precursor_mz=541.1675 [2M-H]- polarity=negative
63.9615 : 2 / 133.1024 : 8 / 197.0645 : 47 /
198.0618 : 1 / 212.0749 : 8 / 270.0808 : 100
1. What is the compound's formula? C12H17NO4S
2. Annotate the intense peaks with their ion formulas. 270.0808 C12H16NO4S-; 212.0749 C10H14NO2S-; 197.0645 C10H13O2S-; 133.1024 C10H13-
3. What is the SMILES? Cc1cc(C)c(C)c(S(=O)(=O)NCC(=O)O)c1C
4. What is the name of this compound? 2-(2,3,5,6-tetramethylbenzenesulfonamido)acetic acid
5. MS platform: Bruker timsTOF Pro 2
6. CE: 20/40/60 eV combined
7. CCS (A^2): 215.8
